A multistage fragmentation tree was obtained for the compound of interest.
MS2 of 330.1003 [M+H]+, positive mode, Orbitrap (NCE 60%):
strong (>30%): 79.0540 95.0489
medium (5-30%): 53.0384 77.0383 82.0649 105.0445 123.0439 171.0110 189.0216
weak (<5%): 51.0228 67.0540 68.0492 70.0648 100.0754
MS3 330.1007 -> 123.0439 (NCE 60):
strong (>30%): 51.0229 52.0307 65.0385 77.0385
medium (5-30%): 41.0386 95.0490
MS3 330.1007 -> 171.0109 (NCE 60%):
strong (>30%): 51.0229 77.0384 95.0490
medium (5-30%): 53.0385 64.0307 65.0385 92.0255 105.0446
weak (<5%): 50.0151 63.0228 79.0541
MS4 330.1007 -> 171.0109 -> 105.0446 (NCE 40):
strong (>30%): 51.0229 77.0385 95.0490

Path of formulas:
C14H20NO6S+ -(C7H13NO4S)-> C7H7O2+
C14H20NO6S+ -(C7H13NO3)-> C7H7O3S+
Question: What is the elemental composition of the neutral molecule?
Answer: C14H19NO6S
Question: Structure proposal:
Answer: COc1ccccc1S(=O)(=O)N1CCC(OCC(=O)O)CC1
